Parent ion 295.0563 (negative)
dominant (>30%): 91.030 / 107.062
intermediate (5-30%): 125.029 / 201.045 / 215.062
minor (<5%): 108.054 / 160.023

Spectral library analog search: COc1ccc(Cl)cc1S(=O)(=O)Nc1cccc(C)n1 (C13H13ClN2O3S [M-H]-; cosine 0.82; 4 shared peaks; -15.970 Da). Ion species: [M-H]-. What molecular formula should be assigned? C13H13FN2O3S. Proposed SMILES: COc1ccc(F)cc1S(=O)(=O)Nc1cccc(C)n1. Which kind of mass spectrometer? Bruker timsTOF Pro 2. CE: 60 eV. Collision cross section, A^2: 160.2.
